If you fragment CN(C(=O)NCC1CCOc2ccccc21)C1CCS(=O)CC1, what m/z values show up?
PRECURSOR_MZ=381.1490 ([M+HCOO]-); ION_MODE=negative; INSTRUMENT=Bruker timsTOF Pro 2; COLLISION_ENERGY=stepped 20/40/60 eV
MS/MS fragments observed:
96.0824:46[C6H10N-] 106.0423:66[C7H6O-] 128.0540:999[C6H10NS-] 133.0670:51[C9H9O-] 145.0635:89 285.1586:108[C17H21N2O2-] 285.1652:56 335.1434:720[C17H23N2O3S-] 335.1517:221 381.1458:967
